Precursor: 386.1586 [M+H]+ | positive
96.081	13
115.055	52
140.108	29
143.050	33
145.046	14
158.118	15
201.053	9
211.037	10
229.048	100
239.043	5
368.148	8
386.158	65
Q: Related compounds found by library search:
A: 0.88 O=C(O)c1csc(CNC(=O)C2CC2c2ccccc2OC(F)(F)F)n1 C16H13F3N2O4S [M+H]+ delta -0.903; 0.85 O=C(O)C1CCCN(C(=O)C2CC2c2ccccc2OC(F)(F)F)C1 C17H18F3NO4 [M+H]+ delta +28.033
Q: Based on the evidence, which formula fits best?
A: C19H22F3NO4
Q: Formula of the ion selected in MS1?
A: C19H23F3NO4+
Q: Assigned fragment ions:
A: 211.037 C11H6F3O+, 158.118 C8H16NO2+, 145.046 C7H7F2O+, 140.108 C8H14NO+, 96.081 C6H10N+
Q: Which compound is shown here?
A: 3-(1-{2-[2-(trifluoromethoxy)phenyl]cyclopropanecarbonyl}piperidin-3-yl)propanoic acid
Q: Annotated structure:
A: O=C(O)CCC1CCCN(C(=O)C2CC2c2ccccc2OC(F)(F)F)C1
Q: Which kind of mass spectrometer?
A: Bruker timsTOF Pro 2
Q: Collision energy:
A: stepped 20/40/60 eV
Q: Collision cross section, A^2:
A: 181.2
